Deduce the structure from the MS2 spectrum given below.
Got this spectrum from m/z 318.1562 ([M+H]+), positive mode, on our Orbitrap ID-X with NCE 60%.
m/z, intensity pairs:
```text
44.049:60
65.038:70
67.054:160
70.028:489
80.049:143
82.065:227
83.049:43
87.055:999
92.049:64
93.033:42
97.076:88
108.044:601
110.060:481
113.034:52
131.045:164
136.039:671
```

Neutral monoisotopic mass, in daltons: 317.1488
Determine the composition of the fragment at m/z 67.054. C5H7+
Best-fit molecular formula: C15H19N5O3
Q: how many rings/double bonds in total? 9
Structure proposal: N1CCN(C(=O)NCC(c2ccco2)n2nc(C)cc2C)C1=O
